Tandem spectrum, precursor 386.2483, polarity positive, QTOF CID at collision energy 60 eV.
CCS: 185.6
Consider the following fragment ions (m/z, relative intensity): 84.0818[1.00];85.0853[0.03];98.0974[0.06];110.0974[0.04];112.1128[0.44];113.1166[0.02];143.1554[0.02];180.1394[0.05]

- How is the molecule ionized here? [M+H]+
- So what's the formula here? C19H35N3O3S
- Assigned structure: C1CCC(C(=O)N2CCCC(S(=O)(=O)N(C)CC3CCN(C)CC3)C2)C1
